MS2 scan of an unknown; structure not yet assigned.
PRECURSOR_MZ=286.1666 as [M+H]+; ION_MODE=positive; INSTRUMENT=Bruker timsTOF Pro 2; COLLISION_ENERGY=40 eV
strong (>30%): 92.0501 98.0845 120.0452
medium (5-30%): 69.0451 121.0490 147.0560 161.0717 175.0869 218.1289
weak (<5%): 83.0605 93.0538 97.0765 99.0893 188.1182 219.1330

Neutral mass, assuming [M+H]+: 286.1666 - 1.0073 = 285.1593 Da.
With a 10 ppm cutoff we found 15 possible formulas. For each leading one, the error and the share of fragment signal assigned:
C15H19N5O +1.3 ppm, 96%
C12H20FN5O2 -2.7 ppm, 86%
C13H24N3O2P -4.5 ppm, 74%
C10H25FN3O3P -8.5 ppm, 73%
With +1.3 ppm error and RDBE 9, C15H19N5O fits the fragments better than the alternatives.
Fragment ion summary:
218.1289 C12H16N3O+, loss of C3H4N2
175.0869 C10H11N2O+, loss of C5H9N3
161.0717 C9H9N2O+, loss of C6H11N3
147.0560 C8H7N2O+, loss of C7H13N3
120.0452 C7H6NO+, loss of C8H14N4
98.0845 C5H10N2+, loss of C10H10N3O
92.0501 C6H6N+, loss of C9H14N4O
Interpreted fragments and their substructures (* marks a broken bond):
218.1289 *C1CN(C(=O)c2ccc(C)nc2)CCN1C
175.0869 *CCN(C*)C(=O)c1ccc(C)nc1
120.0452 *C(=O)c1ccc(C)nc1
98.0845 *C1CN(*)CCN1C
Final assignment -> 2-(1H-imidazol-2-yl)-1-methyl-4-(6-methylpyridine-3-carbonyl)piperazine, C15H19N5O, Cc1ccc(C(=O)N2CCN(C)C(c3ncc[nH]3)C2)cn1
